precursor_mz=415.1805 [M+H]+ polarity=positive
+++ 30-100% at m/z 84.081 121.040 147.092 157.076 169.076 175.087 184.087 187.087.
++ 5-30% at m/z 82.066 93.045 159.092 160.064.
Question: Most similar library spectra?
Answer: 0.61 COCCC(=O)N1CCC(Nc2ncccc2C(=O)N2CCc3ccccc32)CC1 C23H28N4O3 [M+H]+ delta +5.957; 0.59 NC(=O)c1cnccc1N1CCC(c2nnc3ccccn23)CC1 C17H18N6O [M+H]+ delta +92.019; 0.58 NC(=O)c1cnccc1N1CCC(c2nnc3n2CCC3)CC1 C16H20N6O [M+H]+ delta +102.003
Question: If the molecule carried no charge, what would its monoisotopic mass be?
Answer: 414.1726
Question: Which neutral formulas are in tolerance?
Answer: C21H26N4O3S (+1.6 ppm), C20H28ClF5O (-4.0 ppm), C20H25F3N2O4 (-8.3 ppm), C15H31N2O9P (-8.4 ppm); 137 CHNOPSFCl formulas within 10 ppm
Question: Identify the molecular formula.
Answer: C21H26N4O3S
Question: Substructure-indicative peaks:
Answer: 84.081 = tetrahydropyridinium (piperidine type)
Question: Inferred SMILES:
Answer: CCS(=O)(=O)N1CCC(Nc2ncccc2C(=O)N2CCc3ccccc32)CC1
Question: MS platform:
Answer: Bruker timsTOF Pro 2
Question: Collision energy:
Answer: 60 eV
Question: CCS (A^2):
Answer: 200.9
